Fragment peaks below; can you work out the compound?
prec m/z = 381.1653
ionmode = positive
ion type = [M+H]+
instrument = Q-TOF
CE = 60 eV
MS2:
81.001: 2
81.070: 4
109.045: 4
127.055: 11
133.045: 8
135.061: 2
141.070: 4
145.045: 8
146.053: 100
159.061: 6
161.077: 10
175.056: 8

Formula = C19H25FN2O3S
Smiles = CS(=O)(=O)C1CCC(NC(=O)N2CC=C(c3ccc(F)cc3)CC2)CC1
